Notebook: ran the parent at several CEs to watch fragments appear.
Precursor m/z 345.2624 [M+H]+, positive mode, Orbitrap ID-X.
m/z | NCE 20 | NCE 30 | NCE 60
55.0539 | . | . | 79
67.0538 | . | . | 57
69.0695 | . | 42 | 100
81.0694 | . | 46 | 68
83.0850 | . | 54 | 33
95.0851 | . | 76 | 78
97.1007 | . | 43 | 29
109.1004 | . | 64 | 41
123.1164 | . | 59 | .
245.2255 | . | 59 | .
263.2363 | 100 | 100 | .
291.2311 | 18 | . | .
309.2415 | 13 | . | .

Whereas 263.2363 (C18H31O+) is the most intense fragment under gentle conditions, 69.0695 (C5H9+) prevails under harsh ones.
{"fragments": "309.2415 C19H33O3+; 291.2311 C19H31O2+; 263.2363 C18H31O+; 245.2255 C18H29+; 123.1164 C9H15+; 109.1004 C8H13+; 97.1007 C7H13+; 95.0851 C7H11+", "formula": "C19H36O5", "class": "Fatty Acyls / Fatty acids and conjugates", "smiles": "CC(C)(CCCCCC(O)CCCCCC(C)(C)C(=O)O)C(=O)O", "name": "bempedoic acid"}
